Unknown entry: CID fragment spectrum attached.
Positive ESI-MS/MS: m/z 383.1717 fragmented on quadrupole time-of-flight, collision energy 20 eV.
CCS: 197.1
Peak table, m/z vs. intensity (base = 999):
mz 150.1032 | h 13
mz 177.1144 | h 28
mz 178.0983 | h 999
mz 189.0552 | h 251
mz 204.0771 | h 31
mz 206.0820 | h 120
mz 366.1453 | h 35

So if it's [M+H]+, the molecule itself is 383.1717 - 1.0073 = 382.1644 Da.
How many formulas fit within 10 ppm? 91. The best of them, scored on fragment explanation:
C20H22N4O4 +0.8 ppm, 100%
C13H22N10O2S -1.0 ppm, 100%
C17H23FN4O5 -2.2 ppm, 100%
C15H23ClN8O2 +3.1 ppm, 100%
C18H27N2O5P -3.5 ppm, 100%
Candidate C20H22N4O4 preferred (+0.8 ppm, RDBE 12); candidates such as C13H22N10O2S achieve the same coverage only with more heteroatom kinds.
So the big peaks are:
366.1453 C20H20N3O4+, loss of ammonia (H3N)
206.0820 C11H12NO3+, loss of C9H11N3O
204.0771 C10H10N3O2+, loss of C10H13NO2
189.0552 C11H9O3+, loss of C9H14N4O
178.0983 C9H12N3O+, loss of C11H11NO3
Interpreted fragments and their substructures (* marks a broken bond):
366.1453 *C(=O)CCC(NC(=O)c1oc2c(OC)cccc2c1C)C(*)c1cnn(C)c1
206.0820 *NC(=O)c1oc2c(OC)cccc2c1C
189.0552 *C(=O)c1oc2c(OC)cccc2c1C
178.0983 *C1CCC(=O)NC1c1cnn(C)c1
This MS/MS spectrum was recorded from COc1cccc2c(C)c(C(=O)NC3CCC(=O)NC3c3cnn(C)c3)oc12, which has the formula C20H22N4O4.
